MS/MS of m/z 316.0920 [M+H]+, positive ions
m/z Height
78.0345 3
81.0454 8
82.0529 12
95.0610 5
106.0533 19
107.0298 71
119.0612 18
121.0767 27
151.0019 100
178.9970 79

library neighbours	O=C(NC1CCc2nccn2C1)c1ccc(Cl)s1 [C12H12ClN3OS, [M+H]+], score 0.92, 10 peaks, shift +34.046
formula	C16H14FN3OS
precursor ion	C16H15FN3OS+
groups	amide, benzene ring, thiophene, imidazole, aryl fluoride
smiles	O=C(NC1CCc2nccn2C1)c1cc2c(F)cccc2s1
instrument	Bruker timsTOF Pro 2
collision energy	60 eV
ccs	175.4
